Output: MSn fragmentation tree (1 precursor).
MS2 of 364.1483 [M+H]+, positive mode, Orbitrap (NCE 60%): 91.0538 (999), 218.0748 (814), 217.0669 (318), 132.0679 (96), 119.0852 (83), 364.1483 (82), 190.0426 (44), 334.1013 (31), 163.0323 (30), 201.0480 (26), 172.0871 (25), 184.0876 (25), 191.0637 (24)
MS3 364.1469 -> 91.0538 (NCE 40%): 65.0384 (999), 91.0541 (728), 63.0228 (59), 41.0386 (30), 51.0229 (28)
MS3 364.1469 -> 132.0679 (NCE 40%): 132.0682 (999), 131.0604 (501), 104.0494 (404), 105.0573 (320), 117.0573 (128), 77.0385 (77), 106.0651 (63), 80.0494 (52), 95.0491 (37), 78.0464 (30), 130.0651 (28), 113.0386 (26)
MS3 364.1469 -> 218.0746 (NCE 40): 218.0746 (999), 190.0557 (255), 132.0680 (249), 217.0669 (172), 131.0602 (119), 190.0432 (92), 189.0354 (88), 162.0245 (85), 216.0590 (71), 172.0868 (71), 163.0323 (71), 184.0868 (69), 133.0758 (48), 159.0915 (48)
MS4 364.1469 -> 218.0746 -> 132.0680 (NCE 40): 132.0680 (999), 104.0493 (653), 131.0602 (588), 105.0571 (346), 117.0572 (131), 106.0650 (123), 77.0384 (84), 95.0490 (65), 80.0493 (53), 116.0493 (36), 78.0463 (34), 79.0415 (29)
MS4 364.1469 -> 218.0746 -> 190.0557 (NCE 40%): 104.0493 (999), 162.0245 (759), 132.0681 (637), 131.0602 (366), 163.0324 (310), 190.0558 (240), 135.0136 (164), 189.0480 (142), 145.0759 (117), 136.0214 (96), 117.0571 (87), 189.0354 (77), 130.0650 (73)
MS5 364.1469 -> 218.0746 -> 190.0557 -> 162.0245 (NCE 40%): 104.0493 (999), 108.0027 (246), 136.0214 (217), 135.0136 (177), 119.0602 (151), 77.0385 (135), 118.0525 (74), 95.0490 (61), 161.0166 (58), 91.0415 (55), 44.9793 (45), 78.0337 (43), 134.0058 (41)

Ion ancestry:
C21H22N3OS+ -(C14H15N3OS)-> C7H7+
C21H22N3OS+ -(C10H10O)-> C11H12N3S+ -(CH2N)-> C10H10N2S+ -(C2H4)-> C8H6N2S+
{"formula": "C21H21N3OS", "smiles": "CCC(C(=O)Nc1cccc(-c2cn3c(n2)SCC3)c1)c1ccccc1"}
